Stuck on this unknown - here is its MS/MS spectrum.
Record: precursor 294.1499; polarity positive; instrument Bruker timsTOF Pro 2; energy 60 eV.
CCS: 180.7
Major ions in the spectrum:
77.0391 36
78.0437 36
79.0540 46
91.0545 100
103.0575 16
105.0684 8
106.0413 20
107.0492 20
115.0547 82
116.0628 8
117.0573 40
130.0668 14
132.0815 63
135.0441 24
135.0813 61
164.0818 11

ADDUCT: [M+H-NH3]+
NEUTRAL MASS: 310.1681
PRECURSOR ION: C19H20NO2+
DIAGNOSTIC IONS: 107.0492 = hydroxybenzyl, 91.0545 = benzyl/tropylium, 77.0391 = phenyl
FORMULA: C19H22N2O2
RDBE: 10
SMILES: O(C)c1ccc(CC(=O)NC2Cc3ccccc3C2N)c(C)c1
NAME: N-[(1R,2R)-1-amino-2,3-dihydro-1H-inden-2-yl]-2-(4-methoxy-2-methylphenyl)acetamide
